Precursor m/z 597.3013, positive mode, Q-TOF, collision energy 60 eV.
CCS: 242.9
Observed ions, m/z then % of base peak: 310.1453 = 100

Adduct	[2M+Na]+
Formula	C14H25NO3S
Fragments	310.1453 C14H25NNaO3S+
